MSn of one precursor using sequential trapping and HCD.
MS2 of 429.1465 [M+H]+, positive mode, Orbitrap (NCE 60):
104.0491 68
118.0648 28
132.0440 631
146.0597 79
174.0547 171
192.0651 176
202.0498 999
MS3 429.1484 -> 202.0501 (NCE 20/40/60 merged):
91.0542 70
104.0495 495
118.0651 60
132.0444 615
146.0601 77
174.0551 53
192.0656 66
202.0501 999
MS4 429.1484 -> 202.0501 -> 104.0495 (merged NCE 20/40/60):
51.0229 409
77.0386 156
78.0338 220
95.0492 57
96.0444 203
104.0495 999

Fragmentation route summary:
C22H25N2O5S+ -(C11H17NO2S)-> C11H8NO3+ -(C4H2O3)-> C7H6N+
What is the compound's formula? C22H24N2O5S
Report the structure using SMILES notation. CCOC(=O)c1c(CC(C)C)csc1NC(=O)c1cccc(N2C(=O)CCC2=O)c1
